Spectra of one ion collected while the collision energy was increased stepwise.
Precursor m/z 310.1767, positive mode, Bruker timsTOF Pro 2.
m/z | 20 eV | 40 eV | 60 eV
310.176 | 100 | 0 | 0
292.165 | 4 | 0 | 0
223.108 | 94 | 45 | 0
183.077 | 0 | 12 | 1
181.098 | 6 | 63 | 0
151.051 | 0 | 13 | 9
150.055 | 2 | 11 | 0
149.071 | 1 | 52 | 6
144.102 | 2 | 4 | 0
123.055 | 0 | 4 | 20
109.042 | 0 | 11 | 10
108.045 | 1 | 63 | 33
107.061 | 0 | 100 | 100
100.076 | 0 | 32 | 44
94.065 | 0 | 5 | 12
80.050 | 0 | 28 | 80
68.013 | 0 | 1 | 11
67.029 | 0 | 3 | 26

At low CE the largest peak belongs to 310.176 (C15H24N3O4+); by high CE, 107.061 (C6H7N2+) is largest.
adduct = [M+H]+
fragments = 223.108 C11H15N2O3+, 183.077 C8H11N2O3+, 181.098 C9H13N2O2+, 151.051 C7H7N2O2+, 150.055 C8H8NO2+, 149.071 C8H9N2O+, 123.055 C6H7N2O+, 109.042 C5H5N2O+
formula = C15H23N3O4
smiles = Cc1onc(C2CC2)c1C(=O)NC(CO)CN1CCOCC1
name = 3-cyclopropyl-N-[1-hydroxy-3-(morpholin-4-yl)propan-2-yl]-5-methyl-1,2-oxazole-4-carboxamide
